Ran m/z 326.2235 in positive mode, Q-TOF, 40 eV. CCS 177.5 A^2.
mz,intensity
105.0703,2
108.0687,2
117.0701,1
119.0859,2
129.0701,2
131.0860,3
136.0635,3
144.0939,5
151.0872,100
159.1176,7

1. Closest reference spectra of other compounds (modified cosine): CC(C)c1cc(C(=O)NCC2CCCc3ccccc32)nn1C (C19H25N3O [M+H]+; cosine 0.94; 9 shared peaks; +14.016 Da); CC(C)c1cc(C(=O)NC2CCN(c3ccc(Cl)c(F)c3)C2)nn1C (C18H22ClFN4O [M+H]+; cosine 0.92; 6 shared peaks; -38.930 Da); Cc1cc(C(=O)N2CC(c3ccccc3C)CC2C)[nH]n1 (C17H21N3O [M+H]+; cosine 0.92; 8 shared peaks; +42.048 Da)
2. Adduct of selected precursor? [M+H]+
3. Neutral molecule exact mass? 325.2154
4. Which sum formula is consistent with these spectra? C20H27N3O
5. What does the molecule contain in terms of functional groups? amide; benzene ring; pyrrolidine; pyrazole
6. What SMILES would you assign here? Cc1ccc(C)c(C2CCCN2C(=O)c2cc(C(C)C)n(C)n2)c1
